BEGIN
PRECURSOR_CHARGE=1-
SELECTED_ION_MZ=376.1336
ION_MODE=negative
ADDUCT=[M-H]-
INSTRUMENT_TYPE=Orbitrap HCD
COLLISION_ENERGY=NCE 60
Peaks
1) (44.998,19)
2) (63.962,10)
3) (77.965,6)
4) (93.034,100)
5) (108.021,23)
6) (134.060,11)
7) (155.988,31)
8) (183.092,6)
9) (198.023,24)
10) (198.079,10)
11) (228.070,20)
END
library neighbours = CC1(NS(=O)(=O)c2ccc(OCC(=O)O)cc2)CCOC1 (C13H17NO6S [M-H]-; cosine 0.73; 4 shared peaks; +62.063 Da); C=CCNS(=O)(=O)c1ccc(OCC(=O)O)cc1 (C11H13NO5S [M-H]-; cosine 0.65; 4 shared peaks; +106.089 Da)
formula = C18H23N3O4S
precursor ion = C18H22N3O4S-
fragments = 228.070 C10H14NO3S-, 198.023 C8H8NO3S-, 93.034 C6H5O-
rdbe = 9
smiles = CCC(C)NS(=O)(=O)c1ccc(OCC(=O)NCc2ccncc2)cc1
